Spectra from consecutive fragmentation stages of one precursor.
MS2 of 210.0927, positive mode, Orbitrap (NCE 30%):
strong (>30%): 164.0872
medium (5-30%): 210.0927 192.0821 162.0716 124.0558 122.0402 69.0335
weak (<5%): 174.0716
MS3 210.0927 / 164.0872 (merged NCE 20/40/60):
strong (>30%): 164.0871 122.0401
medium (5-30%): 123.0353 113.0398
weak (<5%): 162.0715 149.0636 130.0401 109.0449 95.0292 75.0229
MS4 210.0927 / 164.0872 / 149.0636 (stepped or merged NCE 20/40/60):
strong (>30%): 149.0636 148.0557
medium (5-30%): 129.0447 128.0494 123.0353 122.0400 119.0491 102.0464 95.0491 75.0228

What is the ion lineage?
C11H13FNO2+, minus CH2O2 gives C10H11FN+, minus CH3 gives C9H8FN+
Question: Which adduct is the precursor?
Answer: [M+H]+
Question: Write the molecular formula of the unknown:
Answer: C11H12FNO2
Question: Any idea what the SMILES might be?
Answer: O=C(O)C1CCN(c2ccccc2F)C1
